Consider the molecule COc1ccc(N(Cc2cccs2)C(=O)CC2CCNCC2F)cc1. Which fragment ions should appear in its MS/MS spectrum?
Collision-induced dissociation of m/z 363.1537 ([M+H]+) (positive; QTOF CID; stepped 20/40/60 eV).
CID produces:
<peaks>
97.011[999] = C5H5S+
82.065[146] = C5H8N+
343.148[121] = C19H23N2O2S+
144.083[104] = C7H11FNO+
220.080[101]
178.070[96]
363.154[86] = C19H24FN2O2S+
100.056[46] = C5H7FN+
136.077[36]
259.144[30] = C15H19N2O2+
80.050[28] = C5H6N+
</peaks>
CCS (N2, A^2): 187.5
